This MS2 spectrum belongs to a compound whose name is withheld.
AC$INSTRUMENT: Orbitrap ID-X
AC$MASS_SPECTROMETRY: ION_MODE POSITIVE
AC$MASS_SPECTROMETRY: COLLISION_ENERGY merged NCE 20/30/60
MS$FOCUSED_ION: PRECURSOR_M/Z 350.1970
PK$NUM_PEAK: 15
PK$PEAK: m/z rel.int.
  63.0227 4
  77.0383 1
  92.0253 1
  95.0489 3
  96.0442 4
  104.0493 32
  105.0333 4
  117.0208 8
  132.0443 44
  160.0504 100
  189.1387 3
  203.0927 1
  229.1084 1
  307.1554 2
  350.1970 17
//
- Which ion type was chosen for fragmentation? [M+H]+
- What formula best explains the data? C20H23N5O
- SMILES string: Cc1cccc(N2CCN(C(=O)c3ccc4c(c3)nnn4C)CC2)c1C
